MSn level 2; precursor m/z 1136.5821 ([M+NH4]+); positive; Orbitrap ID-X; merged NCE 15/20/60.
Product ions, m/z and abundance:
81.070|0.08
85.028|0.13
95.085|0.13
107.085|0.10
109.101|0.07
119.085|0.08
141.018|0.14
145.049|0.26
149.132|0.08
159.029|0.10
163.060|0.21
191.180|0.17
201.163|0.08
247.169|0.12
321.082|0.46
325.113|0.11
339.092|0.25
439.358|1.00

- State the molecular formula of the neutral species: C54H86O24
- Write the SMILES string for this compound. C12(C(=O)OC3OC(CO)C(O)C(O)C3O)CCC(C)(C)CC1C1=CCC3C4(C)CCC(OC5OC(C(=O)O)C(OC6OC(CO)C(O)C(O)C6O)C(O)C5OC5OC(CO)C(O)C(O)C5O)C(C)(C)C4CCC3(C)C1(C)CC2
